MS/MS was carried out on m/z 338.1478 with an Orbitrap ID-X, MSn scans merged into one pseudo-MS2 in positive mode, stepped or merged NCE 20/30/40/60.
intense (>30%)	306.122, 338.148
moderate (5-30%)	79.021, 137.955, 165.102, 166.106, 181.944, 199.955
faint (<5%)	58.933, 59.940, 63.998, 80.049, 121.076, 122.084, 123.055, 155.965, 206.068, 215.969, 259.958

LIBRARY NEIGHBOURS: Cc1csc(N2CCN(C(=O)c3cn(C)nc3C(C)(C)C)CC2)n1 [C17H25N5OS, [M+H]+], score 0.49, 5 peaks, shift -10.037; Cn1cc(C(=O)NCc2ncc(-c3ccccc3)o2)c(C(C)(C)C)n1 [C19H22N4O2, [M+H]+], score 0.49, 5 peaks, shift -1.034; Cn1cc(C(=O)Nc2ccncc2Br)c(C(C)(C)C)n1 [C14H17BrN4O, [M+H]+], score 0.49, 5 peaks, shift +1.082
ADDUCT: [M+Na]+
FORMULA: C17H21N3O3
SMILES: COC1(C(=O)Nc2cc(C)n(-c3ccccc3)n2)CCOCC1
